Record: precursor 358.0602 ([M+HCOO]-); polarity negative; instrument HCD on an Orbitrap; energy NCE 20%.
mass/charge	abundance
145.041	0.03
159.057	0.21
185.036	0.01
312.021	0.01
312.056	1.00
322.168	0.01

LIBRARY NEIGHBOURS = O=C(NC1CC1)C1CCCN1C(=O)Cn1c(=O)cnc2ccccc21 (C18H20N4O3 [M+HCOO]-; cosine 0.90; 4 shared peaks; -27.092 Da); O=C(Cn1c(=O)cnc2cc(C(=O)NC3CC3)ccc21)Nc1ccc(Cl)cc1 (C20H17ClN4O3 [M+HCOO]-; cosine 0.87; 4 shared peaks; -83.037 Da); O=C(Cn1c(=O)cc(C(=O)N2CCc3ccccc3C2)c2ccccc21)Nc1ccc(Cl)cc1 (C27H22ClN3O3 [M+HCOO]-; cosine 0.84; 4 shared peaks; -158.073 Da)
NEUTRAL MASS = 313.0618
FORMULA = C16H12ClN3O2
FRAGMENTS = 312.056 C16H11ClN3O2-, 159.057 C9H7N2O-
